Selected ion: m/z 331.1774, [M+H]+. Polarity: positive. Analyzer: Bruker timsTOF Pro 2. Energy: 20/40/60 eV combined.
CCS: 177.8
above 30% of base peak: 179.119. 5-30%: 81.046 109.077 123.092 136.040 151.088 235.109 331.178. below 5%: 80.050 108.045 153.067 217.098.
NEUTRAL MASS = 330.1692
FORMULA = C17H22N4O3
SMILES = CCn1cc(C2OCCCC2NC(=O)c2ccn(C)c(=O)c2)cn1
